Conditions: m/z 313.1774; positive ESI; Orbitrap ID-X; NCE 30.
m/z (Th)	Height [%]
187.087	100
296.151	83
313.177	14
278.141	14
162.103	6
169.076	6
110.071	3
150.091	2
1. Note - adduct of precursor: [M+H]+
2. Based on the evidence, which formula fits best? C16H20N6O
3. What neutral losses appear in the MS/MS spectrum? H3N (ammonia) to 296.151
4. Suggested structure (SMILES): NC(=O)c1cnccc1N1CCC(c2nnc3n2CCC3)CC1
